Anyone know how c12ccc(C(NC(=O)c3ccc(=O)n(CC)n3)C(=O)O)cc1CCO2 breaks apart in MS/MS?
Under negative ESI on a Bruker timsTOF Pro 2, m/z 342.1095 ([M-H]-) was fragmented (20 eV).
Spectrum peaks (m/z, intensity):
30-100%: 123.056 [C6H7N2O-],227.083,255.111,298.119 [C16H16N3O3-]
5-30%: 153.067 [C7H9N2O2-],184.080,227.076,253.063 [C14H9N2O3-],299.109
0-5%: 153.063
